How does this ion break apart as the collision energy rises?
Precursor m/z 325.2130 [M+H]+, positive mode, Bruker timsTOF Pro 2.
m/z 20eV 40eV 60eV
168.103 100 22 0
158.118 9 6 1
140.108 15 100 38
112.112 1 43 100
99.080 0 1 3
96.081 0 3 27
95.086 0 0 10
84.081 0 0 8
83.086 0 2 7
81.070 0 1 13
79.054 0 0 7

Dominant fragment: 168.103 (C9H14NO2+) at low energy, 112.112 (C7H14N+) at high energy.
- Main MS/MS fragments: 168.103 C9H14NO2+, 140.108 C8H14NO+, 112.112 C7H14N+, 96.081 C6H10N+, 95.086 C7H11+, 81.070 C6H9+
- From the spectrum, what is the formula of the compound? C17H28N2O4
- Molecule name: 3-{1-[2-(2-oxoazocan-1-yl)acetyl]piperidin-2-yl}propanoic acid
- Can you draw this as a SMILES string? C(CC1CCCCN1C(=O)CN1CCCCCCC1=O)C(=O)O
